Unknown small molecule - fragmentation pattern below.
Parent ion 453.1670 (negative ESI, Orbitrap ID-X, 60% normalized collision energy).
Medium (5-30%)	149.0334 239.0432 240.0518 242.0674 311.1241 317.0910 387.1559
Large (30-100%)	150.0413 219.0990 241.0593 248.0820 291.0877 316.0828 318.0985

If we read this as [M-H]-, the neutral should be 453.1670 + 1.0073 = 454.1743 Da.
124 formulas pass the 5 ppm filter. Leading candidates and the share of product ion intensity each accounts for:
C19H23N10O2P -0.1 ppm, 100%
C20H23ClN10O -0.5 ppm, 100%
C25H22N6O3 -2.3 ppm, 100%
Tied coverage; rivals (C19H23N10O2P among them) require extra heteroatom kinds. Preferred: C25H22N6O3, -2.3 ppm, RDBE 18.
How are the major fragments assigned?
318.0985 C17H12N5O2-, loss of C8H9NO
316.0828 C17H10N5O2-, loss of C8H11NO
311.1241 C15H15N6O2-, loss of C10H6O
242.0674 C11H8N5O2-, loss of C14H13NO
241.0593 C11H7N5O2-, loss of C14H14NO
239.0432 C11H5N5O2-, loss of C14H16NO
219.0990 C9H11N6O-, loss of C16H10O2
150.0413 C5H4N5O-, loss of C20H17NO2
149.0334 C5H3N5O-, loss of C20H18NO2
Top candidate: Tirabrutinib, C25H22N6O3, SMILES CC#CC(=O)N1CCC(n2c(=O)n(-c3ccc(Oc4ccccc4)cc3)c3c(N)ncnc32)C1
